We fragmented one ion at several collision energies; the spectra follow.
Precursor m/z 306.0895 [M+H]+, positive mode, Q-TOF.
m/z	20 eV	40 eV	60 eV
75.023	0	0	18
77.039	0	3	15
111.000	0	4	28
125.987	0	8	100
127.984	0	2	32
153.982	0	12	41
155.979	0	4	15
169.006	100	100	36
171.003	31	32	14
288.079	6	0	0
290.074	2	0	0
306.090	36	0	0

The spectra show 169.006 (C8H6ClO2+) as the strongest signal at low energy, with 125.987 (C6H3ClO+) taking its place at high energy.
fragments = 169.006 C8H6ClO2+; 153.982 C7H3ClO2+; 125.987 C6H3ClO+; 111.000 C6H4Cl+; 77.039 C6H5+; 75.023 C6H3+
formula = C16H16ClNO3
smiles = c1ccc(Cl)c(C(=O)Nc2ccc(CCO)cc2)c1OC
